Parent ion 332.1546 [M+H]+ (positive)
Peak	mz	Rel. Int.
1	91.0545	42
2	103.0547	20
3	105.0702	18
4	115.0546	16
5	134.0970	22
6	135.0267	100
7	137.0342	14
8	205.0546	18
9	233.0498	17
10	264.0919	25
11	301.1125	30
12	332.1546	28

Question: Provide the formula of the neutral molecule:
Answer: C16H21N5OS
Question: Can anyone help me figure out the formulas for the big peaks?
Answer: 301.1125 C15H17N4OS+; 264.0919 C11H14N5OS+; 205.0546 C9H9N4S+; 135.0267 C8H7S+; 134.0970 C9H12N+; 105.0702 C8H9+; 103.0547 C8H7+; 91.0545 C7H7+
Question: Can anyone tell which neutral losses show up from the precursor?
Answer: CH5N (methylamine) to 301.1125
Question: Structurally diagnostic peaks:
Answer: 91.0545 = benzyl/tropylium
Question: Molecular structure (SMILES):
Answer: S(c1nnnn1C1CCCC1)C(Cc1ccccc1)C(=O)NC
Question: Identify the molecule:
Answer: 2-[(1-cyclopentyl-1H-1,2,3,4-tetrazol-5-yl)sulfanyl]-N-methyl-3-phenylpropanamide
Question: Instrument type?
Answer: Bruker timsTOF Pro 2
Question: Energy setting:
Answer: stepped 20/40/60 eV
Question: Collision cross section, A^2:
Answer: 175.7
